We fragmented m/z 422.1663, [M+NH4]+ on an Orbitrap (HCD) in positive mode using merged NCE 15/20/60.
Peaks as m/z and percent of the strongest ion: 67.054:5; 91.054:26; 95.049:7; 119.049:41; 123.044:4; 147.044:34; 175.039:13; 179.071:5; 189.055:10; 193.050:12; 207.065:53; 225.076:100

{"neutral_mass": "404.1319", "precursor_ion": "C17H28NO11+", "fragments": "225.076 C11H13O5+, 207.065 C11H11O4+, 147.044 C9H7O2+, 119.049 C8H7O+, 91.054 C7H7+", "formula": "C17H24O11", "rdbe": "6", "class": "Lipids and lipid-like molecules > Prenol lipids > Terpene glycosides", "np_class": "Terpenoids > Monoterpenoids", "groups": "ester; alcohol; methoxy; glycoside", "name": "Deacetylasperulosidic acid methyl ester", "smiles": "COC(=O)C1=COC(OC2OC(CO)C(O)C(O)C2O)C2C(CO)=CC(O)C12", "main_family": "Rubiaceae"}
